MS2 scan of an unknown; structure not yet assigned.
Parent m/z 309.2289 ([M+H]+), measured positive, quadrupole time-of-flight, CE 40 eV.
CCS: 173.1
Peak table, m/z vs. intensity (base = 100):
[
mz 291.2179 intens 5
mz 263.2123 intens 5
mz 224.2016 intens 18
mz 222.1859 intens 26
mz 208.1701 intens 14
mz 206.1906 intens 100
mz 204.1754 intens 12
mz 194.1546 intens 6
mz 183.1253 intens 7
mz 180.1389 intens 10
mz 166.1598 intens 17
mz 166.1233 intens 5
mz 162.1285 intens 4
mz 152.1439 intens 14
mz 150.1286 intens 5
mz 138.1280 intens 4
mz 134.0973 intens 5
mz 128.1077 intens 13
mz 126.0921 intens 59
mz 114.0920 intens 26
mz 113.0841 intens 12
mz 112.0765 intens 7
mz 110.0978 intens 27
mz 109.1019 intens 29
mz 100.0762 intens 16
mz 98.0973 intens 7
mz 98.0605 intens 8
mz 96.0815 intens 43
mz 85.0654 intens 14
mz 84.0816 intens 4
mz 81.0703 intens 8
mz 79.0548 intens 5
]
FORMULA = C16H28N4O2
NAME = 1-[(1-hydroxy-4-methylcyclohexyl)methyl]-3-[(1H-1,2,3-triazol-1-yl)methyl]piperidin-3-ol
SMILES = CC1CCC(O)(CN2CCCC(O)(Cn3ccnn3)C2)CC1
